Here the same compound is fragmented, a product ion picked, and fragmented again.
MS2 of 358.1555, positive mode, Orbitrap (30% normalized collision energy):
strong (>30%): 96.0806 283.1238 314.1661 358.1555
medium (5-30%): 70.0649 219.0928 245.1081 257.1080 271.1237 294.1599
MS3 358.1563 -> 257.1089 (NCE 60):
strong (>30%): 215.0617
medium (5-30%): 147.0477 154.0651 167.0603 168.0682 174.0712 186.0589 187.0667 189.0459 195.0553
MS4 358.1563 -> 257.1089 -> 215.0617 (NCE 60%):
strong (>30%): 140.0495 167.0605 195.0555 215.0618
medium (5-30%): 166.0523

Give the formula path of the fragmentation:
C19H21FN3O3+ -(C4H7NO2)-> C15H14FN2O+ -(C3H6)-> C12H8FN2O+
{"adduct": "[M+H]+", "formula": "C19H20FN3O3", "class": "Quinoline carboxylic acids", "name": "Danofloxacin", "smiles": "CN1CC2CC1CN2c1cc2c(cc1F)c(=O)c(C(=O)O)cn2C1CC1"}
